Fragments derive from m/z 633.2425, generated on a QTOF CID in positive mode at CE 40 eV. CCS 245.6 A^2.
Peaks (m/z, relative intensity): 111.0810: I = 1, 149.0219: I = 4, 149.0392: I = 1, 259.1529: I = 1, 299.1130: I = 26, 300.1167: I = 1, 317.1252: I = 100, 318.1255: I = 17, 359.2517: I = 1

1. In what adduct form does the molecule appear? [2M+H]+
2. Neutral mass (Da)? 316.1172
3. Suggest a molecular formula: C15H16N4O4
4. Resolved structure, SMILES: O=C(O)c1ccc(C(=O)N2CCCC(c3nc(=O)[nH][nH]3)C2)cc1
